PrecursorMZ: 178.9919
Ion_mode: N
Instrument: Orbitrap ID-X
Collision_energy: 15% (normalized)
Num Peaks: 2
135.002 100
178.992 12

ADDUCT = [M-H]-
NEUTRAL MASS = 179.9993
CANDIDATE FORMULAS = C7H4N2O2S (-1.0 ppm), C6H6ClFO3 (+1.3 ppm), C5H6FO4P (+2.2 ppm), C7HF5 (-3.7 ppm)
FORMULA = C7H4N2O2S
PRECURSOR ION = C7H3N2O2S-
FRAGMENTS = 135.002 C6H3N2S-
NEUTRAL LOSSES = CO2 (carbon dioxide) to 135.002
SMILES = O=C(O)c1ncnc2sccc12
